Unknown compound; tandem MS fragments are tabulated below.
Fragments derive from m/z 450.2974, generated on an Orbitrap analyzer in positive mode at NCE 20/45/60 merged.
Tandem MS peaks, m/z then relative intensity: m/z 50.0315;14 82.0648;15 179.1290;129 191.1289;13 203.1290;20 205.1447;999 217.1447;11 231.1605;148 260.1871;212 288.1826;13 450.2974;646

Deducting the [M+H]+ adduct from the precursor gives 450.2974 - 1.0073 = 449.2901 Da.
Against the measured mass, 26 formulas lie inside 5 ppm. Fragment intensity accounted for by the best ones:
C25H35N7O -0.4 ppm, 99%
C22H36FN7O2 -3.0 ppm, 99%
C23H40N5O2P -4.1 ppm, 99%
Parsimony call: C25H35N7O (-0.4 ppm, RDBE 12) beats C22H36FN7O2, which covers the fragments equally but needs more heteroatom kinds.
The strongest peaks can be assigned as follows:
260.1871 C14H22N5+, loss of C11H14N2O
231.1605 C13H19N4+, loss of C12H17N3O
205.1447 C11H17N4+, loss of C14H19N3O
179.1290 C9H15N4+, loss of C16H21N3O
Annotation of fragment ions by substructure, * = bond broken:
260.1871 *CN1CCN(c2nc(C)cc(N3CCCC3)n2)CC1
231.1605 *CCN(CC*)c1nc(C)cc(N2CCCC2)n1
Candidate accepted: Cc1cc(N2CCCC2)nc(N2CCN(CC(=O)N3CCN(c4ccccc4)CC3)CC2)n1, C25H35N7O.
